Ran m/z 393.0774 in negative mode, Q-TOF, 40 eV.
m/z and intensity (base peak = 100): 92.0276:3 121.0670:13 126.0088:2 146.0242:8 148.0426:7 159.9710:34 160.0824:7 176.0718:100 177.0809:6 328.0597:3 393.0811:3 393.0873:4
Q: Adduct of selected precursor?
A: [M-H]-
Q: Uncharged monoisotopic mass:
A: 394.0851
Q: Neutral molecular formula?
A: C19H20Cl2N2O3
Q: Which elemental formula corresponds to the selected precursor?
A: C19H19Cl2N2O3-
Q: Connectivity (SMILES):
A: CCOc1ccc(C(=O)N(CC)CC(=O)Nc2c(Cl)cccc2Cl)cc1
